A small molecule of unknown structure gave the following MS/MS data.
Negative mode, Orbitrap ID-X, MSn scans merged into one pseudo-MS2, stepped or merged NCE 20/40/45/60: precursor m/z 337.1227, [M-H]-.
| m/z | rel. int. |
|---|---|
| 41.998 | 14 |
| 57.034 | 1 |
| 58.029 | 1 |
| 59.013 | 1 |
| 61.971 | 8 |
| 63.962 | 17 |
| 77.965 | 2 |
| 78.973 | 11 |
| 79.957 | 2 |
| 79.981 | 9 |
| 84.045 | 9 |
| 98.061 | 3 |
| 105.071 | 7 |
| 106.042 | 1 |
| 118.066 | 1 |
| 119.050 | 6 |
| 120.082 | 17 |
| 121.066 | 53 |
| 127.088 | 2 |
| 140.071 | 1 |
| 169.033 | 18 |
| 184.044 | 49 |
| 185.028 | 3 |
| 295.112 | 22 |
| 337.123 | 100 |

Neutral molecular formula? C16H22N2O4S
Annotation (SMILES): CC(=O)N1CCCC(C(=O)NS(=O)(=O)c2ccc(C)c(C)c2)C1
